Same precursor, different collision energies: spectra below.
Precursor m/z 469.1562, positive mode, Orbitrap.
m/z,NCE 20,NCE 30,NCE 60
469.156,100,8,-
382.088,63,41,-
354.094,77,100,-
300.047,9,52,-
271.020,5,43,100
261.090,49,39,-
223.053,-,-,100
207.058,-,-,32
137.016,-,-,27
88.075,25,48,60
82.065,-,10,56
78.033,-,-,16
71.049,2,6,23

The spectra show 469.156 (C20H29N4O5S2+) as the strongest signal at low energy, with 271.020 (C10H11N2O3S2+) taking its place at high energy.
{"adduct": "[M+H]+", "fragments": "382.088 C16H20N3O4S2+; 354.094 C15H20N3O3S2+; 300.047 C11H14N3O3S2+; 271.020 C10H11N2O3S2+; 261.090 C10H17N2O4S+; 223.053 C10H11N2O2S+; 207.058 C10H11N2OS+; 137.016 C6H5N2S+", "formula": "C20H28N4O5S2", "smiles": "Cc1sc(-c2noc(C(C)C)n2)cc1S(=O)(=O)N1CCC(C(=O)N2CCOCC2)CC1"}
